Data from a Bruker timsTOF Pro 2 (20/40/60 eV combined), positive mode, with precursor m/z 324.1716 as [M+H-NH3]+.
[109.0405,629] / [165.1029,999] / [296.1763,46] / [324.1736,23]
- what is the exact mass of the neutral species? 340.1899
- Which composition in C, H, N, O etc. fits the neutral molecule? C19H24N4O2
- Main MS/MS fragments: 296.1763 C18H22N3O+; 165.1029 C9H13N2O+; 109.0405 C5H5N2O+
- What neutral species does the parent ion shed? CO (carbon monoxide) to 296.1763
- Which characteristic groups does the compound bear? amide; benzene ring; pyrazole
- Translate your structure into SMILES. Cc1c(C(=O)N2Cc3ccccc3CC2C(N)=O)cnn1CC(C)C
